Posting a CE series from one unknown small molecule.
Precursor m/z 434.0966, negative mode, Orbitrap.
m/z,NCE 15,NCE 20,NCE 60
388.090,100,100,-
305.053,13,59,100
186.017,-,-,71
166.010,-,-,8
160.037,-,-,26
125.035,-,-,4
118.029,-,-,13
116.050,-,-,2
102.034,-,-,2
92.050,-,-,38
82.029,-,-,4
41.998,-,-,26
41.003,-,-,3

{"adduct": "[M+HCOO]-", "formula": "C19H14F3N3O3", "smiles": "Cc1cc(C(=O)Nc2cccc(C(=O)Nc3cccc(C(F)(F)F)c3)c2)on1"}
